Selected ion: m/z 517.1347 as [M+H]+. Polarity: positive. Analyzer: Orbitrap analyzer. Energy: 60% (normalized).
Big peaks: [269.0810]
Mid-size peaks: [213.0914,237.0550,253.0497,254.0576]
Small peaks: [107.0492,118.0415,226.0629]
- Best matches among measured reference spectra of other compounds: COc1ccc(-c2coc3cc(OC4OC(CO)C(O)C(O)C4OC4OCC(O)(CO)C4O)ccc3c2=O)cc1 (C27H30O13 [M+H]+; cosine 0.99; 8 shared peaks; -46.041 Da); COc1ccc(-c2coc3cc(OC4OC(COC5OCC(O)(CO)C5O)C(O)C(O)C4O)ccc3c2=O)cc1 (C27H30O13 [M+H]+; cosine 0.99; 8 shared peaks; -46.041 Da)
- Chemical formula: C25H24O12
- Structure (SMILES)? COc1ccc(-c2coc3cc(OC4OC(COC(=O)CC(=O)O)C(O)C(O)C4O)ccc3c2=O)cc1
